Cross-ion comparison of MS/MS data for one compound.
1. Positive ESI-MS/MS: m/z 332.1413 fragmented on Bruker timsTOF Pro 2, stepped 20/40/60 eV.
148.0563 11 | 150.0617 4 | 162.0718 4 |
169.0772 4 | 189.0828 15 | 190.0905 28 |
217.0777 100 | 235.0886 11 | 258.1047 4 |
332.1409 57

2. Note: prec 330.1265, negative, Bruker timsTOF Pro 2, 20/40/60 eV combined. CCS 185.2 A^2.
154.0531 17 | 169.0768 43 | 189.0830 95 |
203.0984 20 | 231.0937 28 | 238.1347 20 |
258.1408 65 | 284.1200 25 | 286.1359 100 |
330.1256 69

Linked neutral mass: 331.1340 from 332.1413 as [M+H]+, 331.1338 from 330.1265 as [M-H]-
1. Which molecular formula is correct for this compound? C17H18FN3O3
2. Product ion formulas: from the [M-H]- precursor, 286.1359 C16H17FN3O-, 258.1408 C15H17FN3-, 231.0937 C13H12FN2O-, 189.0830 C11H10FN2-, 169.0768 C11H9N2-
3. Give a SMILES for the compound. Cc1cc(C)n(-c2ccc(C(=O)N(CC(=O)O)C3CC3)cc2F)n1
